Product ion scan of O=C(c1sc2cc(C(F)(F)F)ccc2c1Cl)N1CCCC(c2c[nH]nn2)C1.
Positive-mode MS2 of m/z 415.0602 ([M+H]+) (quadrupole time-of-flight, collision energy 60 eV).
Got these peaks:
**short, <5%** 91.055, 93.058, 108.081
**medium, 5-30%** 190.988, 199.991
**tall, >30%** 234.960, 262.954
